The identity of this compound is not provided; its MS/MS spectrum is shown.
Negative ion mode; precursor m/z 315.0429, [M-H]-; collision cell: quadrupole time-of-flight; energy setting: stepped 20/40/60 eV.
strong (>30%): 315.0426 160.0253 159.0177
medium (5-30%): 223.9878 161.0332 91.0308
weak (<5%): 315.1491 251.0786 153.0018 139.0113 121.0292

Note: [M-H]- assumed; M = 315.0429 + 1.0073 = 316.0502 Da.
How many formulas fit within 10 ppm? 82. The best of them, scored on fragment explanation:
C10H12F4N2O3S -0.9 ppm, 100%
C14H15F2O2PS +1.1 ppm, 100%
C13H11F3N2O2S +2.7 ppm, 100%
C11H8N8O2S +3.4 ppm, 100%
Fragment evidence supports C13H11F3N2O2S and C11H8N8O2S equally; accepted formula C13H11F3N2O2S at +2.7 ppm with RDBE 8.
Assign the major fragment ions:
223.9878 C6H3F3N2O2S-, loss of C7H7
161.0332 C6H4F3N2-, loss of C7H6O2S
159.0177 C6H2F3N2-, loss of C7H8O2S
Pretty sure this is C(F)(F)(F)c1cccc(NS(=O)(=O)Cc2ccccc2)n1 - formula checks out as C13H11F3N2O2S.
